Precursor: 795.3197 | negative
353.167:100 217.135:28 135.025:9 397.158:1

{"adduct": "[2M-H]-", "formula": "C22H23FN2O4", "smiles": "O=C(NC(C(=O)O)c1ccccc1)C1CCCN(C(=O)Cc2ccc(F)cc2)C1", "instrument": "Bruker timsTOF Pro 2", "collision_energy": "40 eV", "ccs": "273.5"}
